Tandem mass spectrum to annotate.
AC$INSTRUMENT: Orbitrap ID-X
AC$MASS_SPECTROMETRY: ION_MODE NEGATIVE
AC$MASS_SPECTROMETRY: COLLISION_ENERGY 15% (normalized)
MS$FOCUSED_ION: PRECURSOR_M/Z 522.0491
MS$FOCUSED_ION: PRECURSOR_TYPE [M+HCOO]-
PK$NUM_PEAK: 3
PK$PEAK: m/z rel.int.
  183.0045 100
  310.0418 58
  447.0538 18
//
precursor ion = C20H17ClN5O8S-
formula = C19H16ClN5O6S
rdbe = 14
smiles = N1(c2ccnc3cc(Cl)ccc23)CCN(S(=O)(=O)c2ccc([N+](=O)[O-])cc2[N+](=O)[O-])CC1
name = VR23
